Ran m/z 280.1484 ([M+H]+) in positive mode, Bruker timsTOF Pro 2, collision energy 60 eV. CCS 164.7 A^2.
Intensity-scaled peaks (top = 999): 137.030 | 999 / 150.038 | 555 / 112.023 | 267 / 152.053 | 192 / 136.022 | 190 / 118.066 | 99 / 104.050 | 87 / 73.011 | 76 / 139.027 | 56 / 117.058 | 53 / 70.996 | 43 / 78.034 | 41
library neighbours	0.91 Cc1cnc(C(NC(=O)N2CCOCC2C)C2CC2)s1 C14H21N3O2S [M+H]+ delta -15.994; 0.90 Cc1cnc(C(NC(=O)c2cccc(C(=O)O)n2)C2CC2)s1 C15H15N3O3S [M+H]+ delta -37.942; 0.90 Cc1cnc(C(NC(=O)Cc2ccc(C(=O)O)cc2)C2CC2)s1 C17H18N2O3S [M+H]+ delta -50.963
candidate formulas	C14H21N3OS (+2.1 ppm), C13H26ClNOS (-4.4 ppm), C7H18FN9S (+7.6 ppm); 17 CHNOPSFCl formulas within 10 ppm
formula	C14H21N3OS
fragments	152.053 C8H10NS+, 150.038 C8H8NS+, 137.030 C7H7NS+, 136.022 C7H6NS+, 112.023 C5H6NS+, 78.034 C5H4N+
smiles	Cc1cnc(C(NC(=O)N(C)C2CCC2)C2CC2)s1
